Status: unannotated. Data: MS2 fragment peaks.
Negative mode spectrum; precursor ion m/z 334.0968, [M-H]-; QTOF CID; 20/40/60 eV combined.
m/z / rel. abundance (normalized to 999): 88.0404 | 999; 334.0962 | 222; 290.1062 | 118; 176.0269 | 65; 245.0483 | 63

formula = C16H18ClN3O3
smiles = Cc1nn(-c2ccc(Cl)cc2)c(C)c1CC(=O)N(C)CC(=O)O
